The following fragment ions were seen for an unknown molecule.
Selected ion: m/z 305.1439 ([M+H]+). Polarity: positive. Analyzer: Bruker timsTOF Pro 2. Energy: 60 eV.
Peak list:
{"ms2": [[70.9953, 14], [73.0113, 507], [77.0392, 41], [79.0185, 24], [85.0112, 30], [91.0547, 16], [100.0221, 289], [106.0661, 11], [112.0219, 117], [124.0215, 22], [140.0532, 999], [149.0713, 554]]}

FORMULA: C15H20N4OS
GROUPS: amide; pyrazole; thiazole
SMILES: Cc1cnc(C(C)(C)NC(=O)c2cc3n(n2)CCCC3)s1
